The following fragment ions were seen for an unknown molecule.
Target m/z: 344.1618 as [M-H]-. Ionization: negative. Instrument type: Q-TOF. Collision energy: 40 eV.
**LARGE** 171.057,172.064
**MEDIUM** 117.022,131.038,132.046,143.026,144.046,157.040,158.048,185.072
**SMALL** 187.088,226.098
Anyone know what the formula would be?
C18H23N3O4
Deduced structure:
COc1ccc(CN2CCN(C3(C(=O)O)CCOC3)CC2)cc1C#N
